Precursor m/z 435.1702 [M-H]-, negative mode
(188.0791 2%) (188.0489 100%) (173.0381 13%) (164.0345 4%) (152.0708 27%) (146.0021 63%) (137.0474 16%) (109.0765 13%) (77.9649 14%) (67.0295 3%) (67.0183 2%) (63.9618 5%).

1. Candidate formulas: C17H32ClF3N2O3S (+0.1 ppm), C12H32N6O7S2 (+0.2 ppm), C20H28N4O5S (-1.3 ppm), C22H29ClN2O5 (+2.2 ppm), C14H34Cl2N6O3S (-3.5 ppm); 99 CHNOPSFCl formulas within 5 ppm
2. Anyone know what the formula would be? C20H28N4O5S
3. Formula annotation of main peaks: 109.0765 C6H9N2-; 77.9649 NO2S-; 63.9618 O2S-
4. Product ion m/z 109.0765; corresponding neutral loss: C14H18N2O5S
5. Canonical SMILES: COc1cc(NC(=O)C2CCN(S(=O)(=O)c3cn(C(C)C)cn3)CC2)cc(OC)c1
6. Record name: N-(3,5-DIMETHOXYPHENYL)-1-{[1-(PROPAN-2-YL)-1H-IMIDAZOL-4-YL]SULFONYL}PIPERIDINE-4-CARBOXAMIDE
7. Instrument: Orbitrap ID-X
8. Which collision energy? 60% (normalized)
